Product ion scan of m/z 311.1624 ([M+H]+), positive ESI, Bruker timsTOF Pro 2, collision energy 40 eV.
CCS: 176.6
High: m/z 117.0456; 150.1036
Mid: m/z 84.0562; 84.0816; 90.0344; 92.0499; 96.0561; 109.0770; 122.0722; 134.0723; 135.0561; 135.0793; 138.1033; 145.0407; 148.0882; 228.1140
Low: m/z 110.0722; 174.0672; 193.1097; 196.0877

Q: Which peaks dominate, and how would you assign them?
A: 150.1036 C8H12N3+; 145.0407 C8H5N2O+; 117.0456 C7H5N2+
Q: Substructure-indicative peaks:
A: 84.0816 = tetrahydropyridinium (piperidine type)
Q: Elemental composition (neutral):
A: C16H18N6O
Q: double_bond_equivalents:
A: 11
Q: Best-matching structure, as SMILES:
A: Cc1nc(C2CCCCN2C(=O)c2ccc(C#N)c(C)n2)n[nH]1
Q: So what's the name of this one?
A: 2-methyl-6-[2-(5-methyl-1H-1,2,4-triazol-3-yl)piperidine-1-carbonyl]pyridine-3-carbonitrile
